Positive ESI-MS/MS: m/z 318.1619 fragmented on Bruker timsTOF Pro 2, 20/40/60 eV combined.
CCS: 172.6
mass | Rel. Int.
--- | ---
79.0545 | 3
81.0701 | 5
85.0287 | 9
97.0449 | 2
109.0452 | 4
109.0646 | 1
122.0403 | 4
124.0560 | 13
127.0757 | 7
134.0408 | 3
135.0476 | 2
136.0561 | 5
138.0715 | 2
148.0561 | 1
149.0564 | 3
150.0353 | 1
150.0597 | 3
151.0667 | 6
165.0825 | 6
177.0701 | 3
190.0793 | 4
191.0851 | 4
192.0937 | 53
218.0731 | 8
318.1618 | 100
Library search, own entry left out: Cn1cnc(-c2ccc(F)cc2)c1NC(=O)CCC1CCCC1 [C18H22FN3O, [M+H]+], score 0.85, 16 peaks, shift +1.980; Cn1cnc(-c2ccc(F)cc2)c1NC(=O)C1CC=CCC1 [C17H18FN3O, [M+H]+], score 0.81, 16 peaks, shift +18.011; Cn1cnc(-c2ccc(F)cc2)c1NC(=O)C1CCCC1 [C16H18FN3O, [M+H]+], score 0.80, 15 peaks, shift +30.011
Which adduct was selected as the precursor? [M+H]+
Possible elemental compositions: C9H22ClF2N7O (+1.2 ppm), C17H20FN3O2 (+2.1 ppm), C9H25ClFN7S (-5.8 ppm), C12H20F5N3O (+6.2 ppm); 29 CHNOPSFCl formulas within 10 ppm
What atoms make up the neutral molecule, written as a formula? C17H20FN3O2
RDBE: 9
functional_groups: amide, benzene ring, imidazole, aryl fluoride
Elucidated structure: Cn1cnc(-c2ccc(F)cc2)c1NC(=O)CCC1CCCO1
